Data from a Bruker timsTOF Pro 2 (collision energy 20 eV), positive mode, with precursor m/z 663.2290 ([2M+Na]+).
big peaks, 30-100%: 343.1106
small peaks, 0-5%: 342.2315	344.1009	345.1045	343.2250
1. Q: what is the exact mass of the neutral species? 320.1195
2. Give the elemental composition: C16H20N2O3S
